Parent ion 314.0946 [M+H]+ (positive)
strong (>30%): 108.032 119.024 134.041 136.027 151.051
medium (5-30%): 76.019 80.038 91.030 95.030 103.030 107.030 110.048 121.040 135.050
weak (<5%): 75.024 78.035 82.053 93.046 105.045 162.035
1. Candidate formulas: C16H12FN3O3 (+3.4 ppm), C13H17Cl2N5 (+3.9 ppm), C14H9F2N7 (-4.6 ppm); 55 CHNOPSFCl formulas within 10 ppm
2. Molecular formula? C16H12FN3O3
3. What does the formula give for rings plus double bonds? 12
4. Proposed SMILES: COc1ccc(NC(=O)c2cc(-c3cccc(F)c3)no2)cn1
5. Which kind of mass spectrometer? Bruker timsTOF Pro 2
6. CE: 60 eV
7. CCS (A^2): 178.9
